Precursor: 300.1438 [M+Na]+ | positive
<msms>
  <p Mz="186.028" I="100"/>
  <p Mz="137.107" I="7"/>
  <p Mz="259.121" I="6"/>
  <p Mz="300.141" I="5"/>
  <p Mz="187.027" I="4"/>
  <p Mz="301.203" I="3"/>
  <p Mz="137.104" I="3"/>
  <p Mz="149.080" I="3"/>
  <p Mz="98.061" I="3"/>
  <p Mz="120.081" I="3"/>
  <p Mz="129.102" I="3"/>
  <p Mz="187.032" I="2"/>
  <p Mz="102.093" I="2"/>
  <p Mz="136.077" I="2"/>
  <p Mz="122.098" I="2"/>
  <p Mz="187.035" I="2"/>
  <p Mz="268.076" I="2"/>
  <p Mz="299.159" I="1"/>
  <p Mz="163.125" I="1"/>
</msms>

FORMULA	C13H19N5O2
PRECURSOR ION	C13H19N5NaO2+
FRAGMENTS	259.121 C13H15N4O2+; 186.028 C7H5N3NaO2+
SMILES	C1CN(C(=O)Nc2cccc(C(N)=O)n2)CCCN1C
INSTRUMENT	Bruker timsTOF Pro 2
COLLISION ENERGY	20 eV
CCS	169.5
